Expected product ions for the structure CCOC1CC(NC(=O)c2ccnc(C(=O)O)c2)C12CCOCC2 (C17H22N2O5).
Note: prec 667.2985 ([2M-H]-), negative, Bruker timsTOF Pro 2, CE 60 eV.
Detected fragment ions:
strong, above 30% of base peak	289.1556 [C16H21N2O3-]
medium, 5-30%	333.1443 [C17H21N2O5-]; 243.1149 [C14H15N2O2-]; 147.0569 [C8H7N2O-]
weak, below 5%	213.1030 [C13H13N2O-]
Ion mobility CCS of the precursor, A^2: 257.5
